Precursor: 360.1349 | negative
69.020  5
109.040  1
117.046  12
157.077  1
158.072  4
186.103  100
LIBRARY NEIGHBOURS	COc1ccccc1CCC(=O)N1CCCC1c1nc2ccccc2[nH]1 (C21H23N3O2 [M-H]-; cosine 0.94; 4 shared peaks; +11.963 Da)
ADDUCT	[M+Cl]-
CANDIDATE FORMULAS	C16H19N7O (+1.2 ppm), C16H27N3S2 (+2.6 ppm), C21H21F2N (+4.0 ppm); 16 CHNOPSFCl formulas within 5 ppm
FORMULA	C16H19N7O
SMILES	c12ccccc1nc(C1CCCN1C(=O)CCCn1cnnn1)[nH]2
INSTRUMENT	Orbitrap ID-X
COLLISION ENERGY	NCE 60
